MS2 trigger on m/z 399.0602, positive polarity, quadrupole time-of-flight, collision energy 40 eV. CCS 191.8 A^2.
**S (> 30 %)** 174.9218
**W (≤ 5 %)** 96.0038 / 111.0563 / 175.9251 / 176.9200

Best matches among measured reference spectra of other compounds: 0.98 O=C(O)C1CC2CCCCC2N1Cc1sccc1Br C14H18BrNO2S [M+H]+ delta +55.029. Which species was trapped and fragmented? [M+H]+. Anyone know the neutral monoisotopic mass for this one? 398.0524. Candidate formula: C14H19BrN6OS. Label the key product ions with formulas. 174.9218 C5H4BrS+; 96.0038 C5H4S+. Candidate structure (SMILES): NCCn1cc(C(=O)N2CCN(Cc3ccc(Br)s3)CC2)nn1.
